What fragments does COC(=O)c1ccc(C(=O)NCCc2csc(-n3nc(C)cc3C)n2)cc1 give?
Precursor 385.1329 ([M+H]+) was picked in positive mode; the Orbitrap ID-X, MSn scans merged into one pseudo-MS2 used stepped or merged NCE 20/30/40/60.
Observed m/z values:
faint (<5%): 103.018 [C7H3O+] 125.071 135.044 [C8H7O2+] 163.050 165.048 174.103
moderate (5-30%): 44.979 85.010 163.039 [C9H7O3+] 173.095
intense (>30%): 206.075 [C10H12N3S+] 385.133 [C19H21N4O3S+]
